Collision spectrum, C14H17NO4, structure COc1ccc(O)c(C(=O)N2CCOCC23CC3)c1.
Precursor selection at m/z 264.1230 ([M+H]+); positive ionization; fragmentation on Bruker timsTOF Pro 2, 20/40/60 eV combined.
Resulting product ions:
80.026 Th / 11 <C5H4O+>
95.051 Th / 12 <C6H7O+>
114.093 Th / 73 <C6H12NO+>
123.044 Th / 9 <C7H7O2+>
151.040 Th / 100 <C8H7O3+>
264.127 Th / 7 <C14H18NO4+>
